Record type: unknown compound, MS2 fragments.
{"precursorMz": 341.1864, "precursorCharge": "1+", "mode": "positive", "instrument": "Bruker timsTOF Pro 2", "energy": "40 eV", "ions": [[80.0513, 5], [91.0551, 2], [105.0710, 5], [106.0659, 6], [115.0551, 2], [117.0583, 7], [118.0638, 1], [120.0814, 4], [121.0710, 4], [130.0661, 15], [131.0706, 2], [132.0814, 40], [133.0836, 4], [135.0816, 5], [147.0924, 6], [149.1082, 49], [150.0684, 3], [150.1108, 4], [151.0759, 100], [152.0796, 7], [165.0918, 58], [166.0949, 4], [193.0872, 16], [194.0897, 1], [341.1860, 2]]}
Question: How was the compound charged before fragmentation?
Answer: [M+H]+
Question: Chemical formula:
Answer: C20H24N2O3
Question: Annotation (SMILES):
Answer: COc1cc(CCC(=O)N2CCCC2c2cccnc2)cc(OC)c1
